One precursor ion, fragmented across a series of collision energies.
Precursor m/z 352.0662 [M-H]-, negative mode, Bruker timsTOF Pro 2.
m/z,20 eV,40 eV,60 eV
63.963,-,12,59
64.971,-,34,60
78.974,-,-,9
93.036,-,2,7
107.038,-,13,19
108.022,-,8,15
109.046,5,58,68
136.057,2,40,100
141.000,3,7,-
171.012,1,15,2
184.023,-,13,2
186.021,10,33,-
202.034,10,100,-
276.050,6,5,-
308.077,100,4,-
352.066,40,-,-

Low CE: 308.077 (C15H15FNO3S-) most intense. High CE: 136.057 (C8H7FN-) most intense.
1. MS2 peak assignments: 308.077 C15H15FNO3S-; 202.034 C8H9FNO2S-; 184.023 C8H7FNOS-; 171.012 C7H7O3S-; 136.057 C8H7FN-; 109.046 C7H6F-; 64.971 HO2S-; 63.963 O2S-
2. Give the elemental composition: C16H16FNO5S
3. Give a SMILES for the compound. COc1ccc(C(=O)O)cc1S(=O)(=O)NCCc1ccc(F)cc1
